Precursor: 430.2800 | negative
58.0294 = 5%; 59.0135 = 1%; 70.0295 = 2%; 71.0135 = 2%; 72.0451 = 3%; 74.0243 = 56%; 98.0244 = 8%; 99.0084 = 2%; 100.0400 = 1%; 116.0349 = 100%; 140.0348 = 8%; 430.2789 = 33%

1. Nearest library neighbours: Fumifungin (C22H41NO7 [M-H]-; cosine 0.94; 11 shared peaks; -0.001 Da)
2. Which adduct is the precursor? [M-H]-
3. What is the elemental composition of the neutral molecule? C22H41NO7
4. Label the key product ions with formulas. 116.0349 C4H6NO3-, 98.0244 C4H4NO2-, 74.0243 C2H4NO2-
5. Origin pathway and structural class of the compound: Fatty acids; Sphingolipids
6. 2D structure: CCCCCCC(O)CCCCCCC=CC(O)C(O)C(O)C(NC(C)=O)C(=O)O
7. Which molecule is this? Sphingofungin D
8. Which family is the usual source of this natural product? Trichocomaceae
9. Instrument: Orbitrap ID-X
10. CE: merged NCE 20/30/60
